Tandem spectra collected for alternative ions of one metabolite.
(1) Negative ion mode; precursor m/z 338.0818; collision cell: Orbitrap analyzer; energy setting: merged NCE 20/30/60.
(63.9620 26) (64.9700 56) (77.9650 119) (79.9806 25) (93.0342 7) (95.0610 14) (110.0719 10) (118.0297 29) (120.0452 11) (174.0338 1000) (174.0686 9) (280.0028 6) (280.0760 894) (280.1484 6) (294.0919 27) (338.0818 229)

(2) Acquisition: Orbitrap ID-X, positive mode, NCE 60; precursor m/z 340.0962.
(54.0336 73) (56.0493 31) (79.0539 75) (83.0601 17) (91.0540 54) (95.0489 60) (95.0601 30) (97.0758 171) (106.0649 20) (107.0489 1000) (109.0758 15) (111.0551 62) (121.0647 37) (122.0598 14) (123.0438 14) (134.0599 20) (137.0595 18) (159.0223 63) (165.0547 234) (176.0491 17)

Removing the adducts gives 339.0891 from 338.0818 as [M-H]-, 339.0889 from 340.0962 as [M+H]+.
Empirical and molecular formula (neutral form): C14H17N3O5S
Product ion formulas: from the [M+H]+ precursor, 165.0547 C9H9O3+; 159.0223 C5H7N2O2S+; 107.0489 C7H7O+; 97.0758 C5H9N2+; 79.0539 C6H7+
Compound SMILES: Cc1cnn(C)c1S(=O)(=O)NCc1cccc(OCC(=O)O)c1
